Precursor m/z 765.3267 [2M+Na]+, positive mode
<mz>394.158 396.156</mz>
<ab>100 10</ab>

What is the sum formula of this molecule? C17H26FN3O3S. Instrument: Bruker timsTOF Pro 2. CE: 20/40/60 eV combined. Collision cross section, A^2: 269.1.
